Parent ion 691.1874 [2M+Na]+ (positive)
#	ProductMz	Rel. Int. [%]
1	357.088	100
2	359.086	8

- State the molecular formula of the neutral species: C16H18N2O4S
- Which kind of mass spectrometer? Bruker timsTOF Pro 2
- Energy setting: 20/40/60 eV combined
- Collision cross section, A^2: 250.5
